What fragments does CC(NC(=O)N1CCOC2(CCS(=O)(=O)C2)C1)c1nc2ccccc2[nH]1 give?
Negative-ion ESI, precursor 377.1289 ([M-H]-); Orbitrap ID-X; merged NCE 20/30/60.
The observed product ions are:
# mz, INTENSITY, annotation
41.9981, 11.9, CNO-
63.9620, 18.2, O2S-
78.9854, 13.0, CH3O2S-
126.0925, 2.9, C7H12NO-
143.0611, 87.0, 
160.0878, 21.2, C9H10N3-
186.0672, 100.0, C10H8N3O-
190.0545, 5.8, C7H12NO3S-
247.1200, 12.6, C12H15N4O2-
313.1675, 6.2, C17H21N4O2-
377.1297, 17.7, C17H21N4O4S-
